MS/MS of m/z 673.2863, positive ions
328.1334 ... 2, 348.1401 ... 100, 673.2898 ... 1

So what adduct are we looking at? [2M+Na]+. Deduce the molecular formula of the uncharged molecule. C17H21F2NO3. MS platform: Bruker timsTOF Pro 2. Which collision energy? 20/40/60 eV combined. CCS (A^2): 255.9.
